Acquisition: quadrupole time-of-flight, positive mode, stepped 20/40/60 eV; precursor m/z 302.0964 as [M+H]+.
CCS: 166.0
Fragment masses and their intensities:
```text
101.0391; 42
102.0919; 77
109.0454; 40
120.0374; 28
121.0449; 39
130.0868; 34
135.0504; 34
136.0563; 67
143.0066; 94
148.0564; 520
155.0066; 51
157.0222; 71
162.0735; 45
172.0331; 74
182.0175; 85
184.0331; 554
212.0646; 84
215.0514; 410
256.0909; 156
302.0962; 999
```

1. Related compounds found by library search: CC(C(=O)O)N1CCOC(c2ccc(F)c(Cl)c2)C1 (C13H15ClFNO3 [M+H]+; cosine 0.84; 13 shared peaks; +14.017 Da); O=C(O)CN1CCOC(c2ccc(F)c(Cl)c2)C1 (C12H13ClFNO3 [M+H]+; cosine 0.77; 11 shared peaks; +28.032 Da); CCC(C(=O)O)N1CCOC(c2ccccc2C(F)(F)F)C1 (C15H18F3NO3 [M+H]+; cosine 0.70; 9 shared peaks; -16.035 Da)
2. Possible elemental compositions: C10H18F2NO5P (+0.2 ppm), C15H15N3O2S (+2.1 ppm), C14H17ClFNO3 (+3.4 ppm), C10H13F2N7S (-10.0 ppm); 44 CHNOPSFCl formulas within 10 ppm
3. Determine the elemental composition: C14H17ClFNO3
4. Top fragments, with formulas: 256.0909 C13H16ClFNO+, 184.0331 C9H8ClFN+, 182.0175 C9H6ClFN+, 148.0564 C9H7FN+, 143.0066 C7H5ClF+
5. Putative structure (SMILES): CCC(C(=O)O)N1CCOC(c2ccc(F)cc2Cl)C1
